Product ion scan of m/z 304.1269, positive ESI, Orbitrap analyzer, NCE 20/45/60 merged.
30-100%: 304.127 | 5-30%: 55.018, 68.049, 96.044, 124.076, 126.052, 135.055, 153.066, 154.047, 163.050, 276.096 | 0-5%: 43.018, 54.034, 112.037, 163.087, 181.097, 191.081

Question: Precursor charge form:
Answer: [M+H]+
Question: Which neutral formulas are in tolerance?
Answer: C8H22N3O7P (+0.3 ppm), C13H16F3N3O2 (+0.5 ppm), C10H17F4N3O3 (-3.2 ppm), C9H18N7O3P (-4.1 ppm), C16H15F2N3O (+4.3 ppm); 18 CHNOPSFCl formulas within 5 ppm
Question: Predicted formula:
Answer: C13H16F3N3O2
Question: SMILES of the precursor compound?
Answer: c1c(C2CCC2)ncn(CC(=O)N(C)CC(F)(F)F)c1=O
